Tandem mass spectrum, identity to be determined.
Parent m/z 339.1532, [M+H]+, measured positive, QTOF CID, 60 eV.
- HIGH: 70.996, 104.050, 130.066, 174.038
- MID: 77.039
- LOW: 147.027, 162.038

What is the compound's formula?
C20H22N2OS
What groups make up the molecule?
alcohol, secondary amine, benzene ring, thiazole
SMILES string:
Cc1ccccc1CC(CO)NCc1cnc(-c2ccccc2)s1
